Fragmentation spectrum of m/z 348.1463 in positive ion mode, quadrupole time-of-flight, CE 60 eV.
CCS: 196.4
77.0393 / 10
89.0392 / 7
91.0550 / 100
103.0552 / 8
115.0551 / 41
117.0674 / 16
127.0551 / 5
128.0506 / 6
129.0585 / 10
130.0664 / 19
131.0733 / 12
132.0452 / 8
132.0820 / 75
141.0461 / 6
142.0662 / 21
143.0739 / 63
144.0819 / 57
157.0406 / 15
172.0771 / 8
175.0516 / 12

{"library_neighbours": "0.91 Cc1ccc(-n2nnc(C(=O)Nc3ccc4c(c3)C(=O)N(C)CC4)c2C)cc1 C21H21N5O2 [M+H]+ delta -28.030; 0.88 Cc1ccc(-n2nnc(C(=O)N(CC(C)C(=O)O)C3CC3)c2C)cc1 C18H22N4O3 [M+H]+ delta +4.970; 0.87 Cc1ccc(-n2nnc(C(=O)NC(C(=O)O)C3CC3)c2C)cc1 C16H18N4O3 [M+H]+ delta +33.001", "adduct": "[M+H]+", "formula": "C19H17N5O2", "precursor_ion": "C19H18N5O2+", "smiles": "Cc1ccc(-n2nnc(C(=O)Nc3ccc4c(c3)C(=O)NC4)c2C)cc1"}
